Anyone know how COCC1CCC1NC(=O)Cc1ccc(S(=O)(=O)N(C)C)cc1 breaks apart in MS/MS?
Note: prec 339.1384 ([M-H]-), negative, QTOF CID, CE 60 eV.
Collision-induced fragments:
>30%:
116.027 / 132.022 / 154.010
5-30%:
90.046 / 90.049 / 106.042 / 133.029 / 224.039
<5%:
105.036 / 117.034 / 118.041 / 132.057 / 198.060
Ion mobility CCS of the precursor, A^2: 188.7
